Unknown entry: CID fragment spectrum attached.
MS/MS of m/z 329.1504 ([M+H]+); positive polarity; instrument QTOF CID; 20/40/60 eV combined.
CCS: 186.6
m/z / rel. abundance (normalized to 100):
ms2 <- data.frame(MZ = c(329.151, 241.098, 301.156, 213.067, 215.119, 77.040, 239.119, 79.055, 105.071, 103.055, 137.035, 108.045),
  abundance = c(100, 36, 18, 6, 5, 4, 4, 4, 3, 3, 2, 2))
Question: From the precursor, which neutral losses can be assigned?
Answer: CO (carbon monoxide) to 301.156, C4H8O2 (C4H8O2) to 241.098
Question: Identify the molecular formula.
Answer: C18H20N2O4
Question: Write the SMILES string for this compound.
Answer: CCc1cccc(Oc2ccc(NC(=O)C3COCCO3)cn2)c1
Question: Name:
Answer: N-[6-(3-ethylphenoxy)pyridin-3-yl]-1,4-dioxane-2-carboxamide
